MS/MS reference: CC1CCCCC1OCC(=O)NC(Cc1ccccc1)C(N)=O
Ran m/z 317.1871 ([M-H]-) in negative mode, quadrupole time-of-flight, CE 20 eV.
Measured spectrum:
146.061 = 100; 170.119 = 71; 317.188 = 57; 74.025 = 6
Collision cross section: 179.7
